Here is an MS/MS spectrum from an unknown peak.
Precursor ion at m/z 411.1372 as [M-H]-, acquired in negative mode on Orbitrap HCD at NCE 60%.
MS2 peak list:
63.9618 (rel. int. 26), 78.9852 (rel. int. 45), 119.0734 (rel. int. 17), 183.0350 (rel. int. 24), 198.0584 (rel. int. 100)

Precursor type [M-H]-; M(neutral) = 411.1372 + 1.0073 = 412.1445 Da.
Mass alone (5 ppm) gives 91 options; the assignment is C22H24N2O4S, error -2.9 ppm, RDBE 12.
Main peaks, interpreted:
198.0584 C9H12NO2S-, loss of C13H11NO2
183.0350 C8H9NO2S-, loss of C14H14NO2
119.0734 C8H9N-, loss of C14H14NO4S
78.9852 CH3O2S-, loss of C21H20N2O2
63.9618 O2S-, loss of C22H23N2O2
Assigned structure Cc1ccc(N(Cc2ccc(C(=O)NCc3ccco3)cc2)S(C)(=O)=O)cc1C; molecular formula C22H24N2O4S.
